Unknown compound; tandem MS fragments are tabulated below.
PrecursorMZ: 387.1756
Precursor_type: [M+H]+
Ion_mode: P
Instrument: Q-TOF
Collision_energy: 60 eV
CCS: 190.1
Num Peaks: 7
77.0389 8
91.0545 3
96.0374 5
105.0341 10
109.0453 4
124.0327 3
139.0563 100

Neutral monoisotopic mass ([M+H]+): 387.1756 - 1.0073 = 386.1683 Da
Formula: C18H27FN2O4S, +2.0 ppm, RDBE 6 (one of 99 candidates at 10 ppm).
Proposed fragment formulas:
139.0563 C8H8FO+, loss of C10H20N2O3S
124.0327 C7H5FO+, loss of C11H23N2O3S
109.0453 C7H6F+, loss of C11H22N2O4S; fluorobenzyl
96.0374 C6H5F+, loss of C12H23N2O4S
77.0389 C6H5+, loss of C12H23FN2O4S; phenyl
Product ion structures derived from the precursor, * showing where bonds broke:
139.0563 *Cc1ccc(OC)c(F)c1
124.0327 *c1ccc(OC)c(F)c1
109.0453 *Cc1ccc(*)c(F)c1
96.0374 *c1ccc(*)c(F)c1
The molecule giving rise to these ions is COc1ccc(CN2CCC(NS(=O)(=O)CC3CCCO3)CC2)cc1F (C18H27FN2O4S).
